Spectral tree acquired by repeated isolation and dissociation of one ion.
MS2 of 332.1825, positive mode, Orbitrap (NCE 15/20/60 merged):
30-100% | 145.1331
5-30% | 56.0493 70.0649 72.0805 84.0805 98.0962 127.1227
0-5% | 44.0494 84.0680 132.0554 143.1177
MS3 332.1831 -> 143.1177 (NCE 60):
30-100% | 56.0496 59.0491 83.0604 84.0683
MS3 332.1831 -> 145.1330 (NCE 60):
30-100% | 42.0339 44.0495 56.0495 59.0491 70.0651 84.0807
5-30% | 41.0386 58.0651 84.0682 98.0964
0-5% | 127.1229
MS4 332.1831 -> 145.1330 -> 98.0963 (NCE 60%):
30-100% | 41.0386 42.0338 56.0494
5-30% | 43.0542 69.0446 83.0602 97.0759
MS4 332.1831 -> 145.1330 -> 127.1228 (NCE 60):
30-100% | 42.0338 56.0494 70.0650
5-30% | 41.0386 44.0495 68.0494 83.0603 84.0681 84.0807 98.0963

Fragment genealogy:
C15H22N7O2+ -(C8H7N5O)-> C7H15N2O+
C15H22N7O2+ -(C8H5N5O)-> C7H17N2O+ -(CH5NO)-> C6H12N+
C15H22N7O2+ -(C8H5N5O)-> C7H17N2O+ -(H2O)-> C7H15N2+
Q: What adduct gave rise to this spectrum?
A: [M+H]+
Q: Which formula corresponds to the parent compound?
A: C15H21N7O2
Q: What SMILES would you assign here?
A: CC(O)CN1CCN(C(=O)Nc2ccc(-n3cnnn3)cc2)CC1
